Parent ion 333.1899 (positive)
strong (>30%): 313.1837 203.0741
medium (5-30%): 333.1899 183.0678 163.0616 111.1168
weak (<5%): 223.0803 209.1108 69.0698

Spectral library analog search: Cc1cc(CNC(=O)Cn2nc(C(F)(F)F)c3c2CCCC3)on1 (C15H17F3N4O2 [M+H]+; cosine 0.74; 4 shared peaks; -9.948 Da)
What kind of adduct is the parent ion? [M+H]+
State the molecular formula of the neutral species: C15H23F3N4O
Annotate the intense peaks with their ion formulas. 313.1837 C15H23F2N4O+, 203.0741 C7H9F2N4O+, 183.0678 C7H8FN4O+, 111.1168 C8H15+, 69.0698 C5H9+
2D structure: C(C)(C1CCCCC1)N(C)C(=O)Nc1cn(C)nc1C(F)(F)F
Name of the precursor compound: 1-(1-cyclohexylethyl)-1-methyl-3-[1-methyl-3-(trifluoromethyl)-1H-pyrazol-4-yl]urea
MS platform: Orbitrap ID-X
Collision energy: 20% (normalized)
